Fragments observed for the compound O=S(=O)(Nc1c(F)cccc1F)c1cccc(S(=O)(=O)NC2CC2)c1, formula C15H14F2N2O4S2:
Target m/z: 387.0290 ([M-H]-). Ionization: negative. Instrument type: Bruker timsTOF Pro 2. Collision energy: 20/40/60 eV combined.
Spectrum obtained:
strong (>30%): 127.024 267.017 387.030
medium (5-30%): 107.018 128.031 170.980 190.986 195.036
weak (<5%): 87.012 247.011
Ion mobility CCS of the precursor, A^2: 177.3
